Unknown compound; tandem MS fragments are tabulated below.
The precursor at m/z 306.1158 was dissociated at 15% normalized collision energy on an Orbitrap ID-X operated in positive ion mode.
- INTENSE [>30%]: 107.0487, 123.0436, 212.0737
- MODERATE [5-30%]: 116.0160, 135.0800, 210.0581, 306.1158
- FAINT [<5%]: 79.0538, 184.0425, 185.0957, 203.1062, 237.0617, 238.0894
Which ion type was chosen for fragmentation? [M+H]+. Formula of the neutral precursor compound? C16H19NO3S. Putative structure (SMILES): Cc1cc(C(=O)N2CCSC(c3ccco3)CC2)c(C)o1.
